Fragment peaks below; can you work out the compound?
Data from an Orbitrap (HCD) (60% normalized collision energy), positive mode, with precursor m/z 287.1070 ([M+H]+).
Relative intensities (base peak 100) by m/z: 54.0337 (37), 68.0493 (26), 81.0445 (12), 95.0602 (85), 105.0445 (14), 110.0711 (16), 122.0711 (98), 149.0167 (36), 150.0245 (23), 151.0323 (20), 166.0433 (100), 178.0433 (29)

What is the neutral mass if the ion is [M+H]+? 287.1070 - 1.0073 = 286.0997 Da.
Neutral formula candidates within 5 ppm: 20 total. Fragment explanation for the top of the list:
C12H16ClFN4O +0.2 ppm, 100%
C11H16FN4O2P +0.8 ppm, 80%
C13H14N6S -1.2 ppm, 100%
C7H13F3N6O3 -1.4 ppm, 69%
C8H17F2N4O3P -3.2 ppm, 77%
Fragment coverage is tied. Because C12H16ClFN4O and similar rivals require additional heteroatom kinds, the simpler C13H14N6S is chosen (-1.2 ppm; RDBE 10).
Fragment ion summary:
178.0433 C8H8N3S+, loss of C5H7N3
166.0433 C7H8N3S+, loss of C6H7N3
151.0323 C7H7N2S+, loss of C6H8N4
150.0245 C7H6N2S+, loss of C6H9N4
149.0167 C7H5N2S+, loss of C6H10N4
122.0711 C6H8N3+, loss of C7H7N3S
95.0602 C5H7N2+, loss of C8H8N4S
Note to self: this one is Cc1csc2ncnc(N3Cc4c(N)nn(C)c4C3)c12, C13H14N6S.
